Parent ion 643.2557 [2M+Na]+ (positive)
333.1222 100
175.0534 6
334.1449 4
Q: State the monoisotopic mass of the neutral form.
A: 310.1329
Q: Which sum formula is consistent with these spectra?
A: C15H19FN2O4
Q: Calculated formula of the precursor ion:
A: C30H38F2N4NaO8+
Q: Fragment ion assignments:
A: 333.1222 C15H19FN2NaO4+; 175.0534 C9H9FNaO+
Q: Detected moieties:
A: amide; benzene ring; aryl fluoride
Q: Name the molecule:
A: 3-[(1,4-dioxan-2-yl)formamido]-2-[(4-fluorophenyl)methyl]propanamide
Q: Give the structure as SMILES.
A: C1COC(C(=O)NCC(Cc2ccc(F)cc2)C(N)=O)CO1
Q: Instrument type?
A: Bruker timsTOF Pro 2
Q: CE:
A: 60 eV
Q: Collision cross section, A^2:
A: 253.9
